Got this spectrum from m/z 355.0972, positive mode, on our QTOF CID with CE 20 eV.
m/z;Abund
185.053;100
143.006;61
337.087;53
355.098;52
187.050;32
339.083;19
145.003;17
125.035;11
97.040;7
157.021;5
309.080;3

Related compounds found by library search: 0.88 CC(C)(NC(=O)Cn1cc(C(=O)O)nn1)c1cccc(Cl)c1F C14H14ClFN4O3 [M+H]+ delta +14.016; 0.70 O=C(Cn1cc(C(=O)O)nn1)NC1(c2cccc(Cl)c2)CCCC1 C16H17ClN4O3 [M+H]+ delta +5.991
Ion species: [M+H]+
Formula: C15H16ClFN4O3
Which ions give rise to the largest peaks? 337.087 C15H15ClFN4O2+, 185.053 C10H11ClF+, 143.006 C7H5ClF+
Neutral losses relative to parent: H2O (water) to 337.087
Substance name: 1-({[1-(4-chloro-2-fluorophenyl)-2-methylpropyl]carbamoyl}methyl)-1H-1,2,3-triazole-4-carboxylic acid
In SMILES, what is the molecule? CC(C)C(NC(=O)Cn1cc(C(=O)O)nn1)c1ccc(Cl)cc1F
